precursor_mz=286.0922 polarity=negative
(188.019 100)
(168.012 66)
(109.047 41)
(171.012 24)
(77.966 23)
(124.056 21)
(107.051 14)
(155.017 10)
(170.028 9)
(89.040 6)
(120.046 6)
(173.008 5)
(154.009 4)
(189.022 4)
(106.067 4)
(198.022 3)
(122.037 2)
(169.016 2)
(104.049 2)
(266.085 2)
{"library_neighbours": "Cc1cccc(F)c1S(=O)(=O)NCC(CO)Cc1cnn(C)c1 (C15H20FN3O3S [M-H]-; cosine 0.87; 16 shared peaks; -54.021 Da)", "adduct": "[M-H]-", "formula": "C13H18FNO3S", "groups": "alcohol; sulfonamide; benzene ring; aryl fluoride", "smiles": "Cc1ccc(S(=O)(=O)NCC2CCCC2O)c(F)c1", "name": "2-fluoro-N-[(2-hydroxycyclopentyl)methyl]-4-methylbenzene-1-sulfonamide", "instrument": "Bruker timsTOF Pro 2", "collision_energy": "40 eV", "ccs": "165.7"}
